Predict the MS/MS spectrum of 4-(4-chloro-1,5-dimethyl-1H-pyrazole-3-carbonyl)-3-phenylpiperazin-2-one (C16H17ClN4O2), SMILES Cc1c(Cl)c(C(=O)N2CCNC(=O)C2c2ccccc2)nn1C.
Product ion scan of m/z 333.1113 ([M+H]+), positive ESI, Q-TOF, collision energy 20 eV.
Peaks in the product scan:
156.033 2
157.017 53
198.043 6
199.075 15
200.059 100
215.070 11
305.117 78
333.112 28
